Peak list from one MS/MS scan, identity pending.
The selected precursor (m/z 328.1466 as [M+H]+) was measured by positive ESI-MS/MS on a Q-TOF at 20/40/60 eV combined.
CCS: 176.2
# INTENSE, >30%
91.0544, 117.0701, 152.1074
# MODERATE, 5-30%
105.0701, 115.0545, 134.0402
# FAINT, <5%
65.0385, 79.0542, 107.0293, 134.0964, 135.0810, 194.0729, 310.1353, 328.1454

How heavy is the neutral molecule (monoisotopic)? 327.1383
Deduce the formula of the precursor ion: C18H19FN3O2+
From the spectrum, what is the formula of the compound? C18H18FN3O2
Note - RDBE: 11
What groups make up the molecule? alcohol, nitrile, urea, benzene ring, aryl fluoride
What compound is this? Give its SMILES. c1cc(C#N)cc(CNC(=O)NC(CO)Cc2ccccc2)c1F
